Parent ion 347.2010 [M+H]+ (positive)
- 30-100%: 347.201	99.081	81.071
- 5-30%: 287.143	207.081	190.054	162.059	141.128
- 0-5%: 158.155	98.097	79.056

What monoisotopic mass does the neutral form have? 346.1926
Formula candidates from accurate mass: C13H29ClF2N4O2 (-2.9 ppm), C16H30N2O4S (+3.2 ppm), C19H26F4O (+5.0 ppm), C9H27FN8O3S (+7.6 ppm); 36 CHNOPSFCl formulas within 10 ppm
Candidate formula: C16H30N2O4S
Which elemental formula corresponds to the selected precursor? C16H31N2O4S+
Annotate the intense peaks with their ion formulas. 190.054 C7H12NO3S+; 162.059 C6H12NO2S+; 141.128 C9H17O+; 99.081 C6H11O+; 81.071 C6H9+
Proposed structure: CC(C)OC1CC(NC(=O)C2CCN(S(C)(=O)=O)CC2)C1(C)C
Compound: N-[2,2-dimethyl-3-(propan-2-yloxy)cyclobutyl]-1-methanesulfonylpiperidine-4-carboxamide
Which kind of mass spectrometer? Bruker timsTOF Pro 2
Energy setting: 20 eV
CCS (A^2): 187.5
